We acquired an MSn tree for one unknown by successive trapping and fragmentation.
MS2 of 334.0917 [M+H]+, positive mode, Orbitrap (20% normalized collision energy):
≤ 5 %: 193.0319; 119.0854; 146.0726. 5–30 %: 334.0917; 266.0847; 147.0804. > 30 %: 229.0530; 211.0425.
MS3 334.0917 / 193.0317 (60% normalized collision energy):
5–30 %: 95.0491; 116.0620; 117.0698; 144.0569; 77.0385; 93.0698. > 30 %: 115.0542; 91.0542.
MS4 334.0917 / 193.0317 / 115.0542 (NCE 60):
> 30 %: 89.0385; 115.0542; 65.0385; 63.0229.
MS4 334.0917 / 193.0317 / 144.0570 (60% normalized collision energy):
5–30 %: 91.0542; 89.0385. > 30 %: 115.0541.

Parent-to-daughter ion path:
C14H18F2NO4S+, minus C4H9F2NO2 gives C10H9O2S+, minus CH2O2S gives C9H7+
Empirical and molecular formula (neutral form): C14H17F2NO4S
Please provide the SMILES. CC1(C)Cc2cccc(S(=O)(=O)N3CC(OC(F)F)C3)c2O1
